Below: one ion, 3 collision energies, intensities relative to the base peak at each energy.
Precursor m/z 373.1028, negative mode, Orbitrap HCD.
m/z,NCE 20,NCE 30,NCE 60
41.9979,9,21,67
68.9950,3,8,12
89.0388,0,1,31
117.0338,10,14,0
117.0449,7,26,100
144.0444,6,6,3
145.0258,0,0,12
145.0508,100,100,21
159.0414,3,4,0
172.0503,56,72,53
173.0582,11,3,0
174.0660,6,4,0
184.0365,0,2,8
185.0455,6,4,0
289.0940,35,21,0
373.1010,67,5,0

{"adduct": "[M-H]-", "fragments": "41.9979 CNO-", "formula": "C17H13F3N6O", "smiles": "O=C(Cn1nnc(-c2ccccc2)n1)NN=Cc1ccccc1C(F)(F)F"}
